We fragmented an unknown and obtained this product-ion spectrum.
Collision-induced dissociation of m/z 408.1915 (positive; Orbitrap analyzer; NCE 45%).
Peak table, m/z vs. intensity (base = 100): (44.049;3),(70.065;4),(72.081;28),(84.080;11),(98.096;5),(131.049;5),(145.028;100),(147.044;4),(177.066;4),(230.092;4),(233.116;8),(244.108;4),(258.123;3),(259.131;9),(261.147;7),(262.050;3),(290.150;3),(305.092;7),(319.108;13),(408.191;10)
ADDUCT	[M+H]+
NEUTRAL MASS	407.1845
FRAGMENTS	319.108 C19H15N2O3+; 305.092 C18H13N2O3+; 145.028 C9H5O2+; 84.080 C5H10N+; 72.081 C4H10N+
FORMULA	C23H25N3O4
SMILES	CCN1CCN(c2ccc(C(=O)OC)cc2NC(=O)c2cc3ccccc3o2)CC1
